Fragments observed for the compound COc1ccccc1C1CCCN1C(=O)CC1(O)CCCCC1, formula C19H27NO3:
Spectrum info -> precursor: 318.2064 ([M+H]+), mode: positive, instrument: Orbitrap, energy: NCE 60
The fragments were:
|| Peak m/z || norm. int. ||
|| 161.0961 || 100 ||
|| 146.0725 || 38 ||
|| 121.0646 || 40 ||
|| 119.0490 || 20 ||
|| 107.0489 || 20 ||
|| 105.0696 || 16 ||
|| 95.0853 || 40 ||
|| 91.0539 || 62 ||
|| 81.0696 || 16 ||
|| 70.0648 || 96 ||
|| 67.0539 || 14 ||
|| 55.0540 || 15 ||
